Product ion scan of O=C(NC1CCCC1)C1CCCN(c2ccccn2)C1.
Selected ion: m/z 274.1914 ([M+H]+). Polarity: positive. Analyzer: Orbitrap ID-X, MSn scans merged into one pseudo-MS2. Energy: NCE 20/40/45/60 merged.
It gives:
51.0229;0.04
67.0541;0.06
69.0696;0.02
78.0338;0.05
94.0650;0.03
95.0603;0.03
96.0443;0.21
107.0602;0.12
112.0754;0.03
119.0603;0.06
121.0758;0.07
132.0682;0.02
133.0759;0.21
161.1072;1.00
171.0916;0.04
188.1181;0.21
189.1021;0.51
274.1912;0.56
